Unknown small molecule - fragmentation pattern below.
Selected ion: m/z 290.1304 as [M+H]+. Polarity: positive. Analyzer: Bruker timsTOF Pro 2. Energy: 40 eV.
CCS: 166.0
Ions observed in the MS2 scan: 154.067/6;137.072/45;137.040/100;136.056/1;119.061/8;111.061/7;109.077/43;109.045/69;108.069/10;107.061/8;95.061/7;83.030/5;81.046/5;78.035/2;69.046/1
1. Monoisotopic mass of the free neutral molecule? 289.1227
2. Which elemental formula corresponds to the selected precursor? C15H17FN3O2+
3. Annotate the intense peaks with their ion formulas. 154.067 C8H9FNO+; 137.040 C8H6FO+; 111.061 C7H8F+; 109.045 C7H6F+
4. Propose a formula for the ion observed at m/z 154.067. C8H9FNO+
5. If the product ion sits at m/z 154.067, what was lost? C7H8N2O
6. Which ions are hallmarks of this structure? 109.045 = fluorobenzyl
7. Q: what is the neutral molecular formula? C15H16FN3O2
8. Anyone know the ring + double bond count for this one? 9
9. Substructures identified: amide, benzene ring, imidazole, aryl fluoride
10. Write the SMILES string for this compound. Cc1c(F)cccc1C(=O)NC1(c2ncc[nH]2)CCOC1
11. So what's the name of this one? 3-fluoro-N-[3-(1H-imidazol-2-yl)oxolan-3-yl]-2-methylbenzamide
